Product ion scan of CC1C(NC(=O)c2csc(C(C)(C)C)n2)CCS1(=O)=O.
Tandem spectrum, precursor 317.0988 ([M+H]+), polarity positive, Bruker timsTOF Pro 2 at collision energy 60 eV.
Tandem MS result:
81.057[26] <C5H7N+> | 83.990[70] <C3H2NS+> | 111.985[294] <C4H2NOS+> |
124.021[27] <C6H6NS+> | 125.031[23] | 140.052[61] <C7H10NS+> |
167.062[29] <C8H11N2S+> | 168.048[999] <C8H10NOS+> | 186.061[25] |
209.078[40]
Collision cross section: 176.8
